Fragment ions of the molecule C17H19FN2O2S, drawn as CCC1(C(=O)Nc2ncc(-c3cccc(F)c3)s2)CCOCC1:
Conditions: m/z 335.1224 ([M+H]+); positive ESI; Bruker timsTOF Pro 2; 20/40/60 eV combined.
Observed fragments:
	67.0545 / 5
	69.0702 / 14
	71.0494 / 5
	83.0856 / 8
	93.0705 / 3
	95.0859 / 37
	109.0453 / 6
	113.0966 / 100
	153.0176 / 4
	195.0394 / 19
	335.1233 / 92
